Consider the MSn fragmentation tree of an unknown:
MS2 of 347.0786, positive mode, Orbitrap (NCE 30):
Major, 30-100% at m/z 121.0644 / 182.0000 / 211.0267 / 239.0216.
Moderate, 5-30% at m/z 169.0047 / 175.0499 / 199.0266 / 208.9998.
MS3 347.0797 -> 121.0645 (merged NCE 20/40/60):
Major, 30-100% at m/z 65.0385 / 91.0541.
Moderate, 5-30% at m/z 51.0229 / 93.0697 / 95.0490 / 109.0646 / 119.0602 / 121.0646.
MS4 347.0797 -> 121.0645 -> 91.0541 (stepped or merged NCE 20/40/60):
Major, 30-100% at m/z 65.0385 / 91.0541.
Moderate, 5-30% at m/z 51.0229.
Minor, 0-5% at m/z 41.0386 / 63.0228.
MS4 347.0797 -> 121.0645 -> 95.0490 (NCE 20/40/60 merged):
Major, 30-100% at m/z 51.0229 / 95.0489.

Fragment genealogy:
C17H16ClN2O4+ -(C9H7ClN2O3)-> C8H9O+ -(CH2O)-> C7H7+
C17H16ClN2O4+ -(C9H7ClN2O3)-> C8H9O+ -(C2H2)-> C6H7O+
ADDUCT: [M+H]+
FORMULA: C17H15ClN2O4
SMILES: Cc1ccc(OCC(=O)NN=Cc2cc3c(cc2Cl)OCO3)cc1
